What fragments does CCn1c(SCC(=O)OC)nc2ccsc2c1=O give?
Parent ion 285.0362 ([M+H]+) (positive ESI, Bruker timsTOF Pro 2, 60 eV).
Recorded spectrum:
167.9580: 7 C6H2NOS2+; 150.9968: 29 C6H3N2OS+; 139.9974: 5; 138.0014: 100; 126.0010: 9; 123.0019: 9 C5H3N2S+; 112.0016: 5; 110.0062: 79; 95.9904: 10; 82.9950: 13; 79.0291: 5; 68.9794: 6
